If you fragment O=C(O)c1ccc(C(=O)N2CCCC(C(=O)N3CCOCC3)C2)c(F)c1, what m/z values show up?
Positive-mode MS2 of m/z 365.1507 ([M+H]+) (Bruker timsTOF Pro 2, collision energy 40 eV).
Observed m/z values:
strong (>30%): 167.0147 [C8H4FO3+]
medium (5-30%): 250.0881 [C13H13FNO3+]
weak (<5%): 88.0766 [C4H10NO+]
